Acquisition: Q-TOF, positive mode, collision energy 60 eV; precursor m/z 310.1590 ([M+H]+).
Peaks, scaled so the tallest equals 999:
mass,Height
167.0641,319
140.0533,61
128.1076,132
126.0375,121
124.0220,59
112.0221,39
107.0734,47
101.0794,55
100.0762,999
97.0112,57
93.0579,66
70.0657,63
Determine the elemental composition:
C15H23N3O2S
Structure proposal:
O=C1CN(CCCN2CCOCC2)CCN1c1cccs1
